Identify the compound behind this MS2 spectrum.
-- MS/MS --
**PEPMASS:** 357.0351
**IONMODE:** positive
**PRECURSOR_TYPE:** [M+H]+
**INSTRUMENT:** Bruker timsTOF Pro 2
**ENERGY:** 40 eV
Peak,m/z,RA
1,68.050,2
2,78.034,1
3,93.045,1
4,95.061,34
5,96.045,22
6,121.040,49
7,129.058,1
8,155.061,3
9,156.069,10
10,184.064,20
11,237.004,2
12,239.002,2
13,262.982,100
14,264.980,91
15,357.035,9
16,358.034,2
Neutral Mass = 356.0273
Precursor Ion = C16H14BrN4O+
Fragments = 262.982 C11H8BrN2O+; 121.040 C6H5N2O+; 95.061 C5H7N2+
Formula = C16H13BrN4O
Rdbe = 12
Groups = amide, benzene ring, pyridine, pyrazole, aryl bromide
Name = 1-(4-bromophenyl)-5-methyl-N-(pyridin-3-yl)-1H-pyrazole-4-carboxamide
Smiles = Cc1c(C(=O)Nc2cccnc2)cnn1-c1ccc(Br)cc1
